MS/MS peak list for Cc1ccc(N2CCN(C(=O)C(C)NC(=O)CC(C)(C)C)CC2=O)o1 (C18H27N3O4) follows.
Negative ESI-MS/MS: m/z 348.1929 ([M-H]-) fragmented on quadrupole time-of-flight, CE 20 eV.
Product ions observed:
96.045:6[C5H6NO-] 153.066:17[C7H9N2O2-] 179.083:100[C9H11N2O2-] 192.076:4[C9H10N3O2-] 194.118:9[C11H16NO2-] 225.160:27[C12H21N2O2-] 250.119:14[C12H16N3O3-] 251.139:47[C13H19N2O3-] 348.193:56[C18H26N3O4-]
Ion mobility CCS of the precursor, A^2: 190.5
